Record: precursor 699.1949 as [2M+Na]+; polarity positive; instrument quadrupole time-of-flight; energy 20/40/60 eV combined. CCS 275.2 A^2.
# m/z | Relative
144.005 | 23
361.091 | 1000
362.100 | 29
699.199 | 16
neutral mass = 338.1015
precursor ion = C34H28N8NaO8+
fragments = 361.091 C17H14N4NaO4+
formula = C17H14N4O4
rdbe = 13
groups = amide; benzene ring; pyridine; pyrazole
smiles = Cc1[nH]nc(NC(=O)c2cccnc2O)c1-c1ccc2c(c1)OCO2
